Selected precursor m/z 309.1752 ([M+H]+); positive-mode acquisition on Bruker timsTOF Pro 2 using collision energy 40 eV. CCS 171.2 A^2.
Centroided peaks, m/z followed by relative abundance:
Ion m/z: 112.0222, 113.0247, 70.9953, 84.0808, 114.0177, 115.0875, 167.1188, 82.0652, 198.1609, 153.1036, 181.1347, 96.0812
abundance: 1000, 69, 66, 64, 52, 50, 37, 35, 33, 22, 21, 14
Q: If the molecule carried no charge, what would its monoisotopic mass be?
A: 308.1671
Q: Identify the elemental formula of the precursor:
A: C15H25N4OS+
Q: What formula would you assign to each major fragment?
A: 198.1609 C10H20N3O+; 167.1188 C9H15N2O+; 115.0875 C5H11N2O+; 112.0222 C5H6NS+; 84.0808 C5H10N+; 82.0652 C5H8N+
Q: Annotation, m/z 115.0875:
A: C5H11N2O+
Q: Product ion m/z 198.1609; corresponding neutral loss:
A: C5H5NS
Q: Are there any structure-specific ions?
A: 84.0808 = tetrahydropyridinium (piperidine type)
Q: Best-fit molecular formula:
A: C15H24N4OS
Q: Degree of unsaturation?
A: 6
Q: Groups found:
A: tertiary amine, urea, piperidine, thiazole
Q: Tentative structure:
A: CCN1CCN(C2CCN(Cc3cnc(C)s3)CC2)C1=O
